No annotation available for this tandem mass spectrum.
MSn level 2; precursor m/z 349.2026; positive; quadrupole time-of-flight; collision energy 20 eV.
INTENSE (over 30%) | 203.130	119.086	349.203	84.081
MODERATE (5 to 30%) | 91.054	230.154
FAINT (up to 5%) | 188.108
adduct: [M+H]+
precursor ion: C21H25N4O+
diagnostic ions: 91.054 = benzyl/tropylium; 84.081 = tetrahydropyridinium (piperidine type)
formula: C21H24N4O
groups: amide; aniline nitrogen; nitrile; benzene ring; pyridine; piperidine
smiles: N#Cc1cccnc1NC1CCN(C(=O)C(CC)c2ccccc2)CC1
